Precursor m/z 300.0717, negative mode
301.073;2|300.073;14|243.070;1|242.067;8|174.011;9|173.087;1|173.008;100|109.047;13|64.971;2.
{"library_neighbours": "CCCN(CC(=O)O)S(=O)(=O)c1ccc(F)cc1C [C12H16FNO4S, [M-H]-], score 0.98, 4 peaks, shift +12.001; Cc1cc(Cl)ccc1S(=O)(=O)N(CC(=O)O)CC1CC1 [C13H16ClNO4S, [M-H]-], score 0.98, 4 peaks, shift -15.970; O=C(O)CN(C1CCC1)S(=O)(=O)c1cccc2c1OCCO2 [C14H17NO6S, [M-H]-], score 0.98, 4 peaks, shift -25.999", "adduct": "[M-H]-", "candidate_formulas": "C13H16FNO4S (+1.9 ppm), C16H13ClFN3 (+2.6 ppm), C8H11F4N5O3 (-2.7 ppm); 42 CHNOPSFCl formulas within 10 ppm", "formula": "C13H16FNO4S", "fragments": "242.067 C11H13FNO2S-; 173.008 C7H6FO2S-; 109.047 C7H6F-", "smiles": "Cc1ccc(F)cc1S(=O)(=O)N(CC(=O)O)CC1CC1", "name": "2-[N-(cyclopropylmethyl)-5-fluoro-2-methylbenzenesulfonamido]acetic acid", "instrument": "Bruker timsTOF Pro 2", "collision_energy": "20 eV", "ccs": "165.2"}
